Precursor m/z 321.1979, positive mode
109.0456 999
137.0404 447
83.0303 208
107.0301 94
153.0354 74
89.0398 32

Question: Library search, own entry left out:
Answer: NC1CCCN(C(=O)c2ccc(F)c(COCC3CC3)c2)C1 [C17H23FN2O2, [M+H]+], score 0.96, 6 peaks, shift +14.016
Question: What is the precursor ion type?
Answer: [M+H]+
Question: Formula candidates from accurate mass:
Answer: C18H25FN2O2 (+1.9 ppm), C8H23F3N8O2 (+3.2 ppm), C13H26ClFN6 (+4.6 ppm), C18H28N2OS (-5.0 ppm); 18 CHNOPSFCl formulas within 10 ppm
Question: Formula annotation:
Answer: C18H25FN2O2
Question: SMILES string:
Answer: CNCC1CCN(C(=O)c2ccc(F)c(COCC3CC3)c2)C1
Question: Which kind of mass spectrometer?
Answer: Bruker timsTOF Pro 2
Question: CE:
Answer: 60 eV
Question: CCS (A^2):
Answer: 183.7
